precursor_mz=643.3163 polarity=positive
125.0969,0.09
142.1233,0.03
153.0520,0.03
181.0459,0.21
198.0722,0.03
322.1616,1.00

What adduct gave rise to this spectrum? [2M+H]+. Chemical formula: C18H21F2NO2. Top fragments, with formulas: 322.1616 C18H22F2NO2+, 198.0722 C10H10F2NO+, 181.0459 C10H7F2O+, 125.0969 C8H13O+. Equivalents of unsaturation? 8. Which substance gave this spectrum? 2-(2,3-difluorophenyl)-N-{7,7-dimethyl-2-oxabicyclo[3.2.0]heptan-6-yl}cyclopropane-1-carboxamide. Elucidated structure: CC1(C)C(NC(=O)C2CC2c2cccc(F)c2F)C2CCOC21. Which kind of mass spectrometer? Bruker timsTOF Pro 2. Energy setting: stepped 20/40/60 eV. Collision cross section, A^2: 251.8.
